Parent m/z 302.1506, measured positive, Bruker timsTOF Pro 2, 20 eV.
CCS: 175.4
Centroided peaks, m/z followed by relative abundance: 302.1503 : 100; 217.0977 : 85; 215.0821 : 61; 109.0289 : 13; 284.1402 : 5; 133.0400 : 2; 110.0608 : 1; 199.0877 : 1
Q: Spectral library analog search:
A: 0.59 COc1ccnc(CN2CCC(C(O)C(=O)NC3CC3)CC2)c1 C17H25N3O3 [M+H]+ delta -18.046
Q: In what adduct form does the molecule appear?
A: [M+H]+
Q: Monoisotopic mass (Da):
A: 301.1426
Q: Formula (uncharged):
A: C16H19N3O3
Q: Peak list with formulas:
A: 217.0977 C12H13N2O2+; 215.0821 C12H11N2O2+; 109.0289 C6H5O2+
Q: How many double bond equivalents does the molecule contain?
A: 9
Q: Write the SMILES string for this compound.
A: Cc1ccoc1C(=O)Nc1ccc(CN2CCOCC2)cn1
